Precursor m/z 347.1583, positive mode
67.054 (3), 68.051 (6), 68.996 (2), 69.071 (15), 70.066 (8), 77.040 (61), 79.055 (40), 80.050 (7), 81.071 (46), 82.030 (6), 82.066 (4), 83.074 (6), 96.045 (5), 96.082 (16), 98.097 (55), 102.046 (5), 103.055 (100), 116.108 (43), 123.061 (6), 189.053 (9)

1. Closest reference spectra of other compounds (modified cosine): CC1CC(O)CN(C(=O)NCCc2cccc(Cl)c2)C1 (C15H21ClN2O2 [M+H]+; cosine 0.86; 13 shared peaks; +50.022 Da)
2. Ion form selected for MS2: [M+H]+
3. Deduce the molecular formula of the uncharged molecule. C16H21F3N2O3
4. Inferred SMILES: CC1CN(C(=O)NCCc2ccc(OC(F)(F)F)cc2)CC1CO
5. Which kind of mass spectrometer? Bruker timsTOF Pro 2
6. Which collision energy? 60 eV
7. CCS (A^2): 175.1
